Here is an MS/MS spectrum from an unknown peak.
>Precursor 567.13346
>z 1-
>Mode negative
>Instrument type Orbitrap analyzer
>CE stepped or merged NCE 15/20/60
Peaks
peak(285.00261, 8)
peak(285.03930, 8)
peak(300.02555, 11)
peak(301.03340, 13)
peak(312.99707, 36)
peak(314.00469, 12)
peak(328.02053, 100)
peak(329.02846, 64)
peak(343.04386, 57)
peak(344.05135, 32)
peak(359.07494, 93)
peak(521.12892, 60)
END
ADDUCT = [M+HCOO]-
NEUTRAL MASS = 522.1373
PRECURSOR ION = C25H27O15-
FRAGMENTS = 521.12892 C24H25O13-, 359.07494 C18H15O8-, 343.04386 C17H11O8-
NEUTRAL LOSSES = CH2O2 (formic acid from the adduct) to 521.12892
FORMULA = C24H26O13
RDBE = 12
CLASS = Isoflavonoid O-glycosides
GROUPS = phenol, alcohol, methoxy, glycoside, benzene ring
SMILES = c1(=O)c(-c2cc(O)c(OC)cc2OC)coc2cc(OC3OC(CO)C(O)C(O)C3O)c(OC)c(O)c12
